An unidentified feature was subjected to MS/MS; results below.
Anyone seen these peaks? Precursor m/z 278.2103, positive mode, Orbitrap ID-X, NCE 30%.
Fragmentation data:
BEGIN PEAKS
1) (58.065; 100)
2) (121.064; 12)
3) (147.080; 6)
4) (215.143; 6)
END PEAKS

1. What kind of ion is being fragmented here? [M+H]+
2. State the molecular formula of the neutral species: C17H27NO2
3. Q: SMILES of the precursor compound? COc1ccc(C(CN(C)C)C2(O)CCCCC2)cc1
4. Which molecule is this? venlafaxine
